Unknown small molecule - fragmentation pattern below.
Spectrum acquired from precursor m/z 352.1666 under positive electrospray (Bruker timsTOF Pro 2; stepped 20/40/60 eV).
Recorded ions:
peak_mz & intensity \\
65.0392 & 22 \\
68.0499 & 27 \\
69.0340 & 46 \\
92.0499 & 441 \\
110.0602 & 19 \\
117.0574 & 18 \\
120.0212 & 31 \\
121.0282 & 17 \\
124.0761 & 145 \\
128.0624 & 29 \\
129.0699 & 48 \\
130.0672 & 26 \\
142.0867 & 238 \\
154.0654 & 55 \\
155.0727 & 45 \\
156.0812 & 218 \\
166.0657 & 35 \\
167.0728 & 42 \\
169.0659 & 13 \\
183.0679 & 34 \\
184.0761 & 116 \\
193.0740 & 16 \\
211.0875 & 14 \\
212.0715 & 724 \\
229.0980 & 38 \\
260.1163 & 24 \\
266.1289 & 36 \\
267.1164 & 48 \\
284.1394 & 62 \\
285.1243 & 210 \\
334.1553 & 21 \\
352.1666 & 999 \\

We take [M+H]+, so the intact neutral weighs 352.1666 - 1.0073 = 351.1593 Da.
10 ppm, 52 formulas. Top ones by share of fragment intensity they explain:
C20H21N3O3 +2.9 ppm, 97%
C10H19F2N9O3 +4.1 ppm, 98%
C13H18FN9O2 +7.3 ppm, 98%
Coverage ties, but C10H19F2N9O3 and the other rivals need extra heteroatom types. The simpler C20H21N3O3 is right (+2.9 ppm; RDBE 12).
MS2 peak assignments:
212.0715 C13H10NO2+, loss of C7H12N2O
184.0761 C12H10NO+, loss of C8H12N2O2
156.0812 C11H10N+, loss of C9H12N2O3
124.0761 C7H10NO+, loss of C13H12N2O2
92.0499 C6H6N+, loss of C14H16N2O3
Substructure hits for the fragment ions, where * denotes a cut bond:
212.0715 *C(=O)c1cccc(OCc2cccnc2)c1
184.0761 *c1cccc(OCc2cccnc2)c1
124.0761 *CC(C*)NC(=O)C1CC1
92.0499 *Cc1cccnc1
Solution: N-(1-{3-[(pyridin-3-yl)methoxy]benzoyl}azetidin-3-yl)cyclopropanecarboxamide (C20H21N3O3), SMILES O=C(NC1CN(C(=O)c2cccc(OCc3cccnc3)c2)C1)C1CC1.
